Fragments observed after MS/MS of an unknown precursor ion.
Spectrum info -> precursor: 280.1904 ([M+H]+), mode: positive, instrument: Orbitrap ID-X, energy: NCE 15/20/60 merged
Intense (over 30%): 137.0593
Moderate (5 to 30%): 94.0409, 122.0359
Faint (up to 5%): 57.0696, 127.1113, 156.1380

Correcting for [M+H]+, the parent compound comes out at 280.1904 - 1.0073 = 279.1831 Da.
5 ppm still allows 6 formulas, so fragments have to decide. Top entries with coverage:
C16H25NO3 -1.1 ppm, 100%
C11H26ClN5O +1.9 ppm, 8%
C10H26N5O2P +2.5 ppm, 8%
C9H25N7OS -3.6 ppm, 8%
C9H22FN7O2 +4.4 ppm, 27%
Best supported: C16H25NO3, mass error -1.1 ppm, RDBE 5.
Annotated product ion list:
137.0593 C8H9O2+, loss of C8H17NO
127.1113 C8H15O+, loss of C8H11NO2
122.0359 C7H6O2+, loss of C9H20NO
94.0409 C6H6O+, loss of C10H20NO2
57.0696 C4H9+, loss of C12H17NO3; butyl cation
Our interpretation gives N-vanillyloctanamide (C16H25NO3): CCCCCCCC(=O)NCc1ccc(O)c(OC)c1
